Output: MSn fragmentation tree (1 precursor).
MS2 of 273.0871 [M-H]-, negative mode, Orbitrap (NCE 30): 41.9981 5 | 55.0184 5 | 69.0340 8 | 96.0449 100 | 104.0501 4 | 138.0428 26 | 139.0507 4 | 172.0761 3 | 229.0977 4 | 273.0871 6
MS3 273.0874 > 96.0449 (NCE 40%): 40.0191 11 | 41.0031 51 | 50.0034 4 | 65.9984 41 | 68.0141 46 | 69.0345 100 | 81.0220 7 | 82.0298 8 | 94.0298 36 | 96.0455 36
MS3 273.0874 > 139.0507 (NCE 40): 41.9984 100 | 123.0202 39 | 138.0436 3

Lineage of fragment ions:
C14H13N2O4- -(C9H7NO3)-> C5H6NO-
C14H13N2O4- -(C8H6O2)-> C6H7N2O2-
FORMULA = C14H14N2O4
SMILES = Cc1onc(C)c1C(=O)NCc1cccc(C(=O)O)c1
